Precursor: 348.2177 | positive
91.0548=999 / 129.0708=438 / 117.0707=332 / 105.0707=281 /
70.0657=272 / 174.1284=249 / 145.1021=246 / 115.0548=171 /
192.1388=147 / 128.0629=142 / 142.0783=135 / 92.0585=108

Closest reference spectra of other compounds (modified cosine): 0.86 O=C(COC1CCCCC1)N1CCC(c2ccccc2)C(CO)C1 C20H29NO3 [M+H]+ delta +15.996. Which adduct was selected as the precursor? [M+H]+. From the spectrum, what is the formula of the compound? C20H29NO4. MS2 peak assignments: 174.1284 C12H16N+; 145.1021 C11H13+; 129.0708 C10H9+; 117.0707 C9H9+; 115.0548 C9H7+; 105.0707 C8H9+; 91.0548 C7H7+; 70.0657 C4H8N+. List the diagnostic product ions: 91.0548 = benzyl/tropylium. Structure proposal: O=C(CCOC1CCOCC1)N1CCC(c2ccccc2)C(CO)C1. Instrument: Bruker timsTOF Pro 2. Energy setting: 60 eV. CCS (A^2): 189.5.
